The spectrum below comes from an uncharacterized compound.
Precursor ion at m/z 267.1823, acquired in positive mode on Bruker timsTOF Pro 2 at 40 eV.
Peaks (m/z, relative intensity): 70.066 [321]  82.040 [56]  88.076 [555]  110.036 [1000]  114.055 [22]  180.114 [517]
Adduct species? [M+H]+. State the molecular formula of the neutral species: C13H22N4O2. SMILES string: CC(C)CCn1ccc(NC(=O)N2CCC(O)C2)n1. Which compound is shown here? 3-hydroxy-N-[1-(3-methylbutyl)-1H-pyrazol-3-yl]pyrrolidine-1-carboxamide.
